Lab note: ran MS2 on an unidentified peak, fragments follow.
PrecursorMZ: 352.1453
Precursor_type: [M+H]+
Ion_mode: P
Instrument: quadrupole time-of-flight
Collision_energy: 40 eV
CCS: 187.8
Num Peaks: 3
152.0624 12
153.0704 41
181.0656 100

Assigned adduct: [M+H]+. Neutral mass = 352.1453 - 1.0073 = 351.1380 Da.
Got 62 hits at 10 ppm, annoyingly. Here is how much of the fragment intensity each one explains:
C10H16F3N9O2 +0.3 ppm, 100%
C20H18FN3O2 -0.8 ppm, 100%
C23H17N3O +2.5 ppm, 100%
Result: C23H17N3O (+2.5 ppm, RDBE 17). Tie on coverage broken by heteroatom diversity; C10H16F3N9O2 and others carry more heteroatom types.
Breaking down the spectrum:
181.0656 C13H9O+, loss of C10H9N3
153.0704 C12H9+, loss of C11H9N3O
152.0624 C12H8+, loss of C11H10N3O
Conclusion: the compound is O=C(c1ccc(-c2ccccc2)cc1)N(c1ccccn1)c1ccccn1, formula C23H17N3O.
